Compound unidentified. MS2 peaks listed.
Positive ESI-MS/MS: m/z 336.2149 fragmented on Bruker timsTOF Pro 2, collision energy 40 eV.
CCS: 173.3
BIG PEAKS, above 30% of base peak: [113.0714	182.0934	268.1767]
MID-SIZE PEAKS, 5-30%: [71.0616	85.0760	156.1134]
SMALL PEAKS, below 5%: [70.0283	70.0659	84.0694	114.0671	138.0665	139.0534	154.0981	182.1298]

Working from [M+H]+: M = 336.2149 - 1.0073 = 335.2076 Da.
Entry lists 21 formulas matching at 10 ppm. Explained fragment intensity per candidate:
C12H26FN7O3 -1.5 ppm, 76%
C15H25N7O2 +1.9 ppm, 100%
C13H30N5O3P -3.0 ppm, 76%
best_formula=C15H25N7O2 ppm_error=+1.9 rdbe=7
Going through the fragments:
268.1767 C12H22N5O2+, loss of C3H4N2
182.0934 C8H12N3O2+, loss of C7H14N4
156.1134 C7H14N3O+, loss of C8H12N4O
138.0665 C6H8N3O+, loss of C9H18N4O
113.0714 C5H9N2O+, loss of C10H17N5O
85.0760 C4H9N2+, loss of C11H17N5O2
71.0616 C3H7N2+, loss of C12H19N5O2
70.0659 C4H8N+, loss of C11H18N6O2
Fragment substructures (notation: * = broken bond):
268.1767 *CCNC(=O)N1CCN(C(=O)N2CCNCC2)CC1
182.0934 *CCNC(=O)N1CCN(C(*)=O)CC1
138.0665 *C(=O)NCCn1ccnc1
113.0714 *C(=O)N1CCNCC1
The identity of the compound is O=C(NCCn1ccnc1)N1CCN(C(=O)N2CCNCC2)CC1, formula C15H25N7O2.
